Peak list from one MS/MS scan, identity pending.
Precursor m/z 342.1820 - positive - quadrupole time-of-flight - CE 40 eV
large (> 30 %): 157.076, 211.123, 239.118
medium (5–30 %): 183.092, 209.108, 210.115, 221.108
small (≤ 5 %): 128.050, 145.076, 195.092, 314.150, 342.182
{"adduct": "[M+H]+", "formula": "C19H23N3O3", "smiles": "CCOC(=O)CNC(=O)C1CCN(c2ccc3ccccc3n2)CC1"}
